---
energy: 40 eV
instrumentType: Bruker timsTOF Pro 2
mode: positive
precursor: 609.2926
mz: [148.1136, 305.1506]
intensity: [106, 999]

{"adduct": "[2M+H]+", "formula": "C16H20N2O4", "fragments": "305.1506 C16H21N2O4+, 148.1136 C10H14N+", "smiles": "Cc1cc(C)c(N2CC(C(=O)NCC(=O)O)CC2=O)c(C)c1"}
